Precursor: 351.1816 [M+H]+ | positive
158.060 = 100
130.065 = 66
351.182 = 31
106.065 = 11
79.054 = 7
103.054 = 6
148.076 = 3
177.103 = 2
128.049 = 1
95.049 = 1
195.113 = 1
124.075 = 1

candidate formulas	C20H22N4O2 (+0.1 ppm), C10H20F2N10O2 (+1.3 ppm), C17H31FO2S2 (-1.8 ppm), C15H23ClN8 (+2.6 ppm), C19H26O6 (+4.0 ppm); 23 CHNOPSFCl formulas within 5 ppm
formula	C20H22N4O2
smiles	c1(CNC(=O)c2ccc3cc(C)cn3c2)cccc(N2CCOCC2)n1
instrument	Orbitrap ID-X
collision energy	NCE 20/30/60 merged
